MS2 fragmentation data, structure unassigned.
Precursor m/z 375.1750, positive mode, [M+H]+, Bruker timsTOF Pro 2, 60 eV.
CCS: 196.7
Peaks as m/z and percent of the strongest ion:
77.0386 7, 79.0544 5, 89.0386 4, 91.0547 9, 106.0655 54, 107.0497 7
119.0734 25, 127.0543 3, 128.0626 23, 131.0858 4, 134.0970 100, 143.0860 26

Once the [M+H]+ adduct is accounted for, M = 375.1750 - 1.0073 = 374.1677 Da.
Elemental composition C20H26N2O3S (+3.5 ppm, RDBE 9), picked from 89 formulas within 10 ppm.
Fragment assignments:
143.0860 C11H11+, loss of C9H16N2O3S
134.0970 C9H12N+, loss of C11H15NO3S
128.0626 C10H8+, loss of C10H19N2O3S
119.0734 C8H9N+, loss of C12H18NO3S
107.0497 C7H7O+, loss of C13H20N2O2S
106.0655 C7H8N+, loss of C13H19NO3S
91.0547 C7H7+, loss of C13H20N2O3S; benzyl/tropylium
79.0544 C6H7+, loss of C14H20N2O3S
77.0386 C6H5+, loss of C14H22N2O3S; phenyl
Substructures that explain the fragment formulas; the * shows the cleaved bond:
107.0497 *C(=O)c1ccccc1*
106.0655 *NCc1ccc(*)cc1
These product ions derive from CCNS(=O)(=O)c1ccc(CNC(=O)c2ccccc2CC(C)C)cc1, molecular formula C20H26N2O3S.
